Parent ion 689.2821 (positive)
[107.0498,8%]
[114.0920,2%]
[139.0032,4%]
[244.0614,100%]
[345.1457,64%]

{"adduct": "[2M+H]+", "formula": "C18H20N2O5", "rdbe": "10", "smiles": "CC(=O)N(Cc1ccc(NC(=O)c2cc(C(=O)O)co2)cc1)C(C)C", "instrument": "Bruker timsTOF Pro 2", "collision_energy": "stepped 20/40/60 eV", "ccs": "262.5"}
